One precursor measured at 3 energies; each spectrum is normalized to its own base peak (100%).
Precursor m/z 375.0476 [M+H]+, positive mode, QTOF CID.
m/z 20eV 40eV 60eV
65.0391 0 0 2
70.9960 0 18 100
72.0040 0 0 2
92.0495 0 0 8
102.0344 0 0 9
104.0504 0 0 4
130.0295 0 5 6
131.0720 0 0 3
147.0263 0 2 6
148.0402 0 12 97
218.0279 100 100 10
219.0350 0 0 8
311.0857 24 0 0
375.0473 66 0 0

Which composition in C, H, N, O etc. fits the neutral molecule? C17H14N2O4S2. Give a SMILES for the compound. Cc1ccc(S(=O)(=O)Cc2csc(-c3cccc(C(=O)O)c3)n2)nc1. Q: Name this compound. 3-(4-{[(5-methylpyridin-2-yl)sulfonyl]methyl}-1,3-thiazol-2-yl)benzoic acid.
